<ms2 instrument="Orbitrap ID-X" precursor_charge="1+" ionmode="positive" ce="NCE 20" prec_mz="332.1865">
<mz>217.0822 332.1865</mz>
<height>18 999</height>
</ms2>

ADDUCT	[M+H]+
NEUTRAL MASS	331.1797
FORMULA	C20H21N5
